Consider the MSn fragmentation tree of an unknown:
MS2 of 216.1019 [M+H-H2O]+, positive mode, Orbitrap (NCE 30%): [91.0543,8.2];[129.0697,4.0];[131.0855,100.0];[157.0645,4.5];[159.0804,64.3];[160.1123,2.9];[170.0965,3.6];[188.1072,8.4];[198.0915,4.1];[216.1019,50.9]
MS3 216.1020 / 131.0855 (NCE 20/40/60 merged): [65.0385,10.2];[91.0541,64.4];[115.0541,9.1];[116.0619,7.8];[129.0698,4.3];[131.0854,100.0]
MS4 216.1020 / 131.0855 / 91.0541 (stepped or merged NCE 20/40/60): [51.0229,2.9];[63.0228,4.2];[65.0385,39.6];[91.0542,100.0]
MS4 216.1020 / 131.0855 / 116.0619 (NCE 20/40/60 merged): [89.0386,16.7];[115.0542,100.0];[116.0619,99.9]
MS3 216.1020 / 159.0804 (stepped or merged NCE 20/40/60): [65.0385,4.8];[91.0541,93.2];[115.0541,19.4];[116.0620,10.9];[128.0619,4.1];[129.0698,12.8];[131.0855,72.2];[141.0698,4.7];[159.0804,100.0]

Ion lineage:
C13H14NO2+, minus C3H3NO2 gives C10H11+, minus C3H4 gives C7H7+
C13H14NO2+, minus C3H3NO2 gives C10H11+, minus CH3 gives C9H8+
C13H14NO2+, minus C2H3NO gives C11H11O+
Formula: C13H15NO3
Smiles: CN1CCC(Cc2ccccc2)(C(=O)O)C1=O
